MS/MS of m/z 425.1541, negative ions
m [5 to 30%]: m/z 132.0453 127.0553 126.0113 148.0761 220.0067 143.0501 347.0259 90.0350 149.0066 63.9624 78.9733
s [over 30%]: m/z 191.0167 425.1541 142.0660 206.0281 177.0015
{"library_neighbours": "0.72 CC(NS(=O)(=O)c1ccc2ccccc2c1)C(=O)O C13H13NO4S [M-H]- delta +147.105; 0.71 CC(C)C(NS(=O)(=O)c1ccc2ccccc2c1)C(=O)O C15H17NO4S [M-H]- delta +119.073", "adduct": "[M-H]-", "neutral_mass": "426.1613", "formula": "C23H26N2O4S", "smiles": "COc1cccc(C(CNS(=O)(=O)c2cccc3ccccc23)N2CCOCC2)c1", "instrument": "Orbitrap ID-X, MSn scans merged into one pseudo-MS2", "collision_energy": "NCE 20/40/45/60 merged"}
